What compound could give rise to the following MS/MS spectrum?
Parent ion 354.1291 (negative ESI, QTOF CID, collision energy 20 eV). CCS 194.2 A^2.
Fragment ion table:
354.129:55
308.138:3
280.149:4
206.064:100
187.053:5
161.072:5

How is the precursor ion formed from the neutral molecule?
[M-H]-
Neutral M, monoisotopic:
355.1354
Give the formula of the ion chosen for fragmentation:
C19H20N3O2S-
Product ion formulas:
206.064 C11H12NOS-; 161.072 C9H9N2O-
Assign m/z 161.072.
C9H9N2O-
Going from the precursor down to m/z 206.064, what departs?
C8H8N2O
Provide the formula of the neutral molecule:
C19H21N3O2S
Sum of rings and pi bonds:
11
Functional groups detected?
amide; thioether; benzene ring; pyridine
Structure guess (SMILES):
Cc1ccc(C(=O)N2CSCC2C(=O)Nc2ccc(C)c(C)c2)cn1
